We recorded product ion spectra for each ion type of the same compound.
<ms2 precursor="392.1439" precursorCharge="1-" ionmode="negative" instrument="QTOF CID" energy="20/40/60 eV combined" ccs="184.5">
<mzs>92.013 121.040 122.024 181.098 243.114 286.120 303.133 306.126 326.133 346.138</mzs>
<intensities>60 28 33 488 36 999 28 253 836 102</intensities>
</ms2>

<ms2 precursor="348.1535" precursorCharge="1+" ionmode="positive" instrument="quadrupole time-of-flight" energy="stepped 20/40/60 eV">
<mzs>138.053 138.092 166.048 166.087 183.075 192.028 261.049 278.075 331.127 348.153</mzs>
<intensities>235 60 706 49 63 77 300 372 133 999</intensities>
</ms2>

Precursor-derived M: 347.1457 from 392.1439 as [M+HCOO]-; 347.1462 from 348.1535 as [M+H]+.
Formula: C15H20F3N3O3
Fragments: from the [M+HCOO]- precursor, 346.138 C15H19F3N3O3-, 326.133 C15H18F2N3O3-, 306.126 C15H17FN3O3-, 286.120 C15H16N3O3-, 181.098 C9H13N2O2-
Smiles: CCC(CC)c1cc(C(=O)N2CC(C(N)=O)C(C(F)(F)F)C2)on1
Name: (3S,4S)-1-[3-(pentan-3-yl)-1,2-oxazole-5-carbonyl]-4-(trifluoromethyl)pyrrolidine-3-carboxamide
